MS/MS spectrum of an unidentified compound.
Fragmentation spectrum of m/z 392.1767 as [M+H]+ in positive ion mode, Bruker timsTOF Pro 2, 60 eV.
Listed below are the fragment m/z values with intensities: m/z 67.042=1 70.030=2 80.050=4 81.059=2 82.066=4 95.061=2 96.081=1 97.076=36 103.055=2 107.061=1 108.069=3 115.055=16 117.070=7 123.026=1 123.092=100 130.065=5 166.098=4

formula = C18H25N5O3S
smiles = CNS(=O)(=O)c1cccc2c1CCN(C(=O)NC(C)c1cnn(C)c1C)C2
